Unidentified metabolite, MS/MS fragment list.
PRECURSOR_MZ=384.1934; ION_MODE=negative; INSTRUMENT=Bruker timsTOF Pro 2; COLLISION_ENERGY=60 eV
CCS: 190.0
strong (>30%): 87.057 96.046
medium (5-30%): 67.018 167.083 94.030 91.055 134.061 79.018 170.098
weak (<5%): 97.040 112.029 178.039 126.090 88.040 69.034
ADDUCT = [M-H]-
FRAGMENTS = 96.046 C5H6NO-; 87.057 C3H7N2O-; 67.018 C4H3O-
FORMULA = C21H27N3O4
GROUPS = amide; benzene ring; furan
SMILES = Cc1ccccc1C(=O)NC(C(=O)N(C)CC(=O)NCc1ccco1)C(C)C
